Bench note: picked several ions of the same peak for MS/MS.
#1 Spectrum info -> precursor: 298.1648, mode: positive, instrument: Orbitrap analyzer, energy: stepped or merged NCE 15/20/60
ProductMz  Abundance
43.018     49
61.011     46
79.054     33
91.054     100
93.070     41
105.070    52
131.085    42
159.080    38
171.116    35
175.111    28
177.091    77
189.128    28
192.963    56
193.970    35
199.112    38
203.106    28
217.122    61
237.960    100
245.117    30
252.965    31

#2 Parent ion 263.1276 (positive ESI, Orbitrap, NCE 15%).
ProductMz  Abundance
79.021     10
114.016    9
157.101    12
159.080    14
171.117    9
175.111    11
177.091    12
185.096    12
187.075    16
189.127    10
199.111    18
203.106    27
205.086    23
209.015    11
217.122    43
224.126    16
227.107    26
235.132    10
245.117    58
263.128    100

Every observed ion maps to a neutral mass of 280.1310 from 298.1648 as [M+NH4]+; 280.1309 from 263.1276 as [M+H-H2O]+.
Q: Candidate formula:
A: C15H20O5
Q: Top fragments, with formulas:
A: from the [M+NH4]+ precursor, 217.122 C14H17O2+; 177.091 C11H13O2+; 131.085 C10H11+; 105.070 C8H9+; 43.018 C2H3O+
Q: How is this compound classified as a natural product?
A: Terpenoids / Sesquiterpenoids / Arteminisin
Q: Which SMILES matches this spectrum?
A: C=C1C(=O)OC2OC3(C)CCC4C(C)CCC1C24OO3
Q: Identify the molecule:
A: Artemisitene
